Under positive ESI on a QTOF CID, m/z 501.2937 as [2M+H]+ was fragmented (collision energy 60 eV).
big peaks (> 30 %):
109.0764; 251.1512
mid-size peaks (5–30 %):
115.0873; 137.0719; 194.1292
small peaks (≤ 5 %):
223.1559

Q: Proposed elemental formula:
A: C12H18N4O2
Q: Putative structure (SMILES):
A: Cc1n[nH]c(C)c1CC(=O)N1CCN(C)C(=O)C1
